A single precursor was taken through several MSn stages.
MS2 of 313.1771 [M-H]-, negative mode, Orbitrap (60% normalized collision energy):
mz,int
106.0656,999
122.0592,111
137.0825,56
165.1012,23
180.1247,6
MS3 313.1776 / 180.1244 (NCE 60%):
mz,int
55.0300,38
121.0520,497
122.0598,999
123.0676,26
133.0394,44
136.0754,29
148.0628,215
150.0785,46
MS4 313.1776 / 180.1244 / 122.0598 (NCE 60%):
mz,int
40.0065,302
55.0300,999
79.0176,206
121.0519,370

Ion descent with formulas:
C16H21N6O-, minus C8H7NO gives C8H14N5-
Write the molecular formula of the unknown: C16H22N6O
2D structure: Cc1ccccc1NC(=O)Nc1cnc(N(C)C)nc1N(C)C
